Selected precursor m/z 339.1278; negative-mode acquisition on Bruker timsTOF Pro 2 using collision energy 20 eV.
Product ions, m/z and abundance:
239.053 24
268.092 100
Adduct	[M-H]-
Formula	C18H20N4OS
Fragments	268.092 C15H14N3S-
Smiles	CCNC(=O)CN(CC)c1ncnc2sc(-c3ccccc3)cc12
